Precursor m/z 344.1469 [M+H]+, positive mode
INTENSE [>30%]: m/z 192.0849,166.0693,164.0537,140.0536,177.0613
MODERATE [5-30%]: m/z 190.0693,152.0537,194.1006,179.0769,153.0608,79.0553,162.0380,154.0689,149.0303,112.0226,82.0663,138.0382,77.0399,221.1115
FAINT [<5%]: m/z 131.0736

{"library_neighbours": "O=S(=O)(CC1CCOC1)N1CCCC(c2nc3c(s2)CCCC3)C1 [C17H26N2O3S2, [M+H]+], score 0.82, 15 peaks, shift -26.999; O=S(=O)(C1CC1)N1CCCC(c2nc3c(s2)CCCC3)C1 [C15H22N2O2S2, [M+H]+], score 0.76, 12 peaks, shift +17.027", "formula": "C15H25N3O2S2", "groups": "sulfonamide; piperidine; thiazole", "smiles": "CC(C)NS(=O)(=O)N1CCCC(c2nc3c(s2)CCCC3)C1", "instrument": "Bruker timsTOF Pro 2", "collision_energy": "60 eV", "ccs": "176.1"}
